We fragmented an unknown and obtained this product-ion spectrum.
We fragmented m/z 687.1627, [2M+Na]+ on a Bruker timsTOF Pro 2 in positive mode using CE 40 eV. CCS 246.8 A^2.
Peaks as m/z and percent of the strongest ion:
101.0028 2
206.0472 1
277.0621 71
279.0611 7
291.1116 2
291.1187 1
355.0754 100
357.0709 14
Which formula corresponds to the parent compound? C13H20N2O4S2
Which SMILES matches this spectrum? c1ccc(N=S(C)(C)=O)c(NS(=O)(=O)CC2CCCO2)c1
